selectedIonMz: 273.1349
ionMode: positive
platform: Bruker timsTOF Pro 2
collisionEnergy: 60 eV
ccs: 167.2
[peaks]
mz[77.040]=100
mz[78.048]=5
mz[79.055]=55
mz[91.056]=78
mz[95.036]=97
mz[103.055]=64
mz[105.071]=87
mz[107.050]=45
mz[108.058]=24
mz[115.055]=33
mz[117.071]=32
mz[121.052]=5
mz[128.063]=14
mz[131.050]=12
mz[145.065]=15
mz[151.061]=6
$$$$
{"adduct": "[M+H]+", "neutral_mass": "272.1273", "fragments": "115.055 C9H7+; 107.050 C7H7O+; 105.071 C8H9+; 103.055 C8H7+; 95.036 C3H3N4+; 91.056 C7H7+; 79.055 C6H7+; 77.040 C6H5+", "formula": "C14H16N4O2", "groups": "alcohol, nitrile, benzene ring", "smiles": "Cc1cc(C)cc(OCC(O)Cn2cnc(C#N)n2)c1", "name": "1-[3-(3,5-dimethylphenoxy)-2-hydroxypropyl]-1H-1,2,4-triazole-3-carbonitrile"}
